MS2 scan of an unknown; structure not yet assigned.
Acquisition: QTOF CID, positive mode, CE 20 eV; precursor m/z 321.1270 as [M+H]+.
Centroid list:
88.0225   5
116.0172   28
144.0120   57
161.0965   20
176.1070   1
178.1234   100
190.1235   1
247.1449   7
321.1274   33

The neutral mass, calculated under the [M+H]+ assumption, is 321.1270 - 1.0073 = 320.1197 Da.
55 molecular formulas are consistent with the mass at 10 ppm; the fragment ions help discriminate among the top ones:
C16H20N2O3S +0.8 ppm, 100%
C13H21FN2O4S -2.8 ppm, 100%
C11H21ClN6OS +3.5 ppm, 100%
C10H21N6O2PS +4.0 ppm, 100%
C9H17FN8O2S +5.6 ppm, 100%
Tied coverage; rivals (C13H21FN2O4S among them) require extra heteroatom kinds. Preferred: C16H20N2O3S, +0.8 ppm, RDBE 8.
Given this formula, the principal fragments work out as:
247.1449 C14H19N2O2+, loss of C2H2OS
178.1234 C11H16NO+, loss of C5H5NO2S
161.0965 C11H13O+, loss of C5H8N2O2S
144.0120 C5H6NO2S+, loss of C11H15NO
116.0172 C4H6NOS+, loss of C12H15NO2
88.0225 C3H6NS+, loss of C13H15NO3
Candidate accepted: COc1cccc(C2CCCN2C(=O)CN2CSCC2=O)c1, C16H20N2O3S.
